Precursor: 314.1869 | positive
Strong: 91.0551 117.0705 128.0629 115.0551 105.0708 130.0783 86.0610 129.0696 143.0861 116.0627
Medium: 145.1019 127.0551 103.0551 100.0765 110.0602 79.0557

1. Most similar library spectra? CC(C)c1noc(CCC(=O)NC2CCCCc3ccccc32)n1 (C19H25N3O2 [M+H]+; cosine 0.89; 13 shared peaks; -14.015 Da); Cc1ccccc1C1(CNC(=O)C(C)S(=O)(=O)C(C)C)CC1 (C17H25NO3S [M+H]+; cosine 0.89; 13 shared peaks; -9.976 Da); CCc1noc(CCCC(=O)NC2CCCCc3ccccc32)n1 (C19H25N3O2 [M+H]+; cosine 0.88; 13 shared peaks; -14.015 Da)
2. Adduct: [M+H]+
3. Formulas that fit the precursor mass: C18H23N3O2 (+1.9 ppm), C11H28FN5S2 (+8.3 ppm), C15H27N3O2S (-8.9 ppm); 26 CHNOPSFCl formulas within 10 ppm
4. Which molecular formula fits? C18H23N3O2
5. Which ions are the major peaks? 128.0629 C10H8+, 117.0705 C9H9+, 115.0551 C9H7+, 105.0708 C8H9+, 91.0551 C7H7+
6. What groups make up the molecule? urea; benzene ring
7. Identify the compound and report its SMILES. CCc1onc(C)c1NC(=O)NCC1(C)Cc2ccccc2C1
8. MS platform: Bruker timsTOF Pro 2
9. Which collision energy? 60 eV
10. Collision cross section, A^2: 174.0
